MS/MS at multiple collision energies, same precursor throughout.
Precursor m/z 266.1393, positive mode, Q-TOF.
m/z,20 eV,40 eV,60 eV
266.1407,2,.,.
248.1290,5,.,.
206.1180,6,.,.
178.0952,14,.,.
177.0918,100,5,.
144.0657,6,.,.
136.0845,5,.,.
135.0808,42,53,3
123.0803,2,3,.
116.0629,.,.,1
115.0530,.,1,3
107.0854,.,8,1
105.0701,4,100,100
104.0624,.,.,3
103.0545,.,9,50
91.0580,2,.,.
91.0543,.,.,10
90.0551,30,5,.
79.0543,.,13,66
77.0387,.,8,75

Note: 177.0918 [C11H13O2+] is the top peak at low CE, replaced by 105.0701 [C8H9+] once the energy is high.
{"adduct": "[M+H]+", "fragments": "177.0918 C11H13O2+; 135.0808 C9H11O+; 105.0701 C8H9+; 103.0545 C8H7+; 91.0543 C7H7+; 90.0551 C3H8NO2+; 79.0543 C6H7+; 77.0387 C6H5+", "formula": "C14H19NO4", "smiles": "O(C)C(=O)CNC(=O)CCOc1ccc(C)cc1C"}
